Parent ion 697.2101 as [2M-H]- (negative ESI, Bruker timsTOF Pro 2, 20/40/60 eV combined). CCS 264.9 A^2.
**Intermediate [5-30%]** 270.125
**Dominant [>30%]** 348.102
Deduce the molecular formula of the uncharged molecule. C16H19N3O4S
Annotate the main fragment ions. 348.102 C16H18N3O4S-, 270.125 C15H16N3O2-
Please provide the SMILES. c12ccccc1[nH]cc(C(=O)NCC1CCCN1S(C)(=O)=O)c2=O
